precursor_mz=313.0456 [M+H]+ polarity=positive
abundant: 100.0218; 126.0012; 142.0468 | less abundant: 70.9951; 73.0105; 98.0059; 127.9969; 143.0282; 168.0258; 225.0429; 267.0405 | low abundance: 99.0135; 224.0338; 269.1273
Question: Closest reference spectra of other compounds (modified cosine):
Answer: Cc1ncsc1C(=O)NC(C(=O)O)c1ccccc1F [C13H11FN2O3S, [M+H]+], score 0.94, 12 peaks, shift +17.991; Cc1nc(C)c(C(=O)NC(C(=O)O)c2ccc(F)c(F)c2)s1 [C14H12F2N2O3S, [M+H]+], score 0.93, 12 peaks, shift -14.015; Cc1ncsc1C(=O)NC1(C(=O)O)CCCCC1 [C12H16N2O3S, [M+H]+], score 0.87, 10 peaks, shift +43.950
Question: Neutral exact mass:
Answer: 312.0380
Question: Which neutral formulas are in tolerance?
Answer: C13H10F2N2O3S (+1.0 ppm), C11H5ClN10 (-1.3 ppm), C12H9FN2O7 (-3.4 ppm), C10H17ClN2O3S2 (+4.5 ppm), C12H15ClF2O3S (-4.9 ppm); 88 CHNOPSFCl formulas within 10 ppm
Question: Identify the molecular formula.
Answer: C13H10F2N2O3S
Question: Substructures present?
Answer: carboxylic acid, amide, benzene ring, thiazole, aryl fluoride
Question: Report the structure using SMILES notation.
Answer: Cc1ncsc1C(=O)NC(C(=O)O)c1ccc(F)c(F)c1
Question: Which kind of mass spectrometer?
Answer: Bruker timsTOF Pro 2
Question: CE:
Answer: 40 eV
Question: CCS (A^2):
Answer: 173.5
